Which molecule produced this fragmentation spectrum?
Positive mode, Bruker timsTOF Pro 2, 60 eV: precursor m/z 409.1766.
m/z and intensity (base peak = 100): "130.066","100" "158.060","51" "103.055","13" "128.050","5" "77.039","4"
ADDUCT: [M+H]+
DIAGNOSTIC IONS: 77.039 = phenyl
FORMULA: C23H24N2O5
RDBE: 13
GROUPS: carboxylic acid, amide, methoxy, benzene ring, indole
SMILES: C(=O)(c1cccc2c1ccn2C)N1CCc2cc(OC)c(OC)cc2C1CC(=O)O
